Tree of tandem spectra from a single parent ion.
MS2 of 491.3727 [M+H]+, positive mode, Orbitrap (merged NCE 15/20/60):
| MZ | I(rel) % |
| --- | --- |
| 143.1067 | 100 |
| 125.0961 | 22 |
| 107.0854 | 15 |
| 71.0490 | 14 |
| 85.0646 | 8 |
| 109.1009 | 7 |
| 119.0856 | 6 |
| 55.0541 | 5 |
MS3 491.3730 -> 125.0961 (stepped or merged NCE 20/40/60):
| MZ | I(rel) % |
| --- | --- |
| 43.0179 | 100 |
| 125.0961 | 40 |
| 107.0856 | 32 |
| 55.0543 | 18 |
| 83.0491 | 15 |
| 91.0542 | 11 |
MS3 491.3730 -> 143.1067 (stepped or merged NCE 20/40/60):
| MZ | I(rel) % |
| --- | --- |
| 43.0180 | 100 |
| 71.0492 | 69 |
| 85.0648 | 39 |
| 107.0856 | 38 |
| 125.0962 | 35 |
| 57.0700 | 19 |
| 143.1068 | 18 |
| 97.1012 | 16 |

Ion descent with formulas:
C30H51O5+ -(C22H38O4)-> C8H13O+
C30H51O5+ -(C22H36O3)-> C8H15O2+
Top-ranked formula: C30H50O5. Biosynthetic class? Terpenoids > Triterpenoids > Cycloartane triterpenoids. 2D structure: CC(C)(O)C1CCC(C)(C2C(O)CC3(C)C4CC(O)C5C(C)(C)C(O)CCC56CC46CCC23C)O1. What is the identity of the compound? Cycloastragenol.
